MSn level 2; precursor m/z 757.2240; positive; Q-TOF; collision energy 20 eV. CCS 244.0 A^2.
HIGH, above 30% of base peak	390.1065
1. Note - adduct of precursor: [2M+Na]+
2. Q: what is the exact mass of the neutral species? 367.1168
3. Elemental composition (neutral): C19H17N3O5
4. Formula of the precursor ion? C38H34N6NaO10+
